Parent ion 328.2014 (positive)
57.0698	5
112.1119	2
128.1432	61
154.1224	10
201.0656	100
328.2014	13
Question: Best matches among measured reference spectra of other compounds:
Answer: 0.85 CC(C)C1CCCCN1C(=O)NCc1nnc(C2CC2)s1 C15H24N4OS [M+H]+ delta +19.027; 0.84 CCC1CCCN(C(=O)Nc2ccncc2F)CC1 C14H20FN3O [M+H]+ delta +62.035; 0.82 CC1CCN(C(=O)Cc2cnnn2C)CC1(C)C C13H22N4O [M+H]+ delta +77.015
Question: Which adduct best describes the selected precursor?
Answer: [M+H]+
Question: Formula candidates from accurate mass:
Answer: C19H25N3O2 (-1.7 ppm), C10H27FN7O2P (-2.0 ppm), C14H25F4N3O (+2.3 ppm); 13 CHNOPSFCl formulas within 5 ppm
Question: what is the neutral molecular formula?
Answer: C19H25N3O2
Question: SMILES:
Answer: Cn1ccc2ccc(NC(=O)N3CCC(C(C)(C)C)C3)cc2c1=O
Question: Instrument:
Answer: Orbitrap ID-X
Question: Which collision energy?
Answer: 30% (normalized)
